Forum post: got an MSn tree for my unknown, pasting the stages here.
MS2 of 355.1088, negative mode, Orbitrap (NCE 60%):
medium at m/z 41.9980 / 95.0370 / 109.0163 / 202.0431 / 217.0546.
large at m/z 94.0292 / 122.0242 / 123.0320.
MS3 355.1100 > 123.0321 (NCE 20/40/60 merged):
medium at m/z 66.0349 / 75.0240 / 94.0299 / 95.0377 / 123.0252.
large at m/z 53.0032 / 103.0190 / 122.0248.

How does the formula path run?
C19H16FN2O4- -(C13H11FNO2)-> C6H5NO2-
adduct: [M-H]-
formula: C19H17FN2O4
smiles: Cn1cc(OCc2ccc(F)cc2)c(=O)cc1C(=O)NCc1ccco1
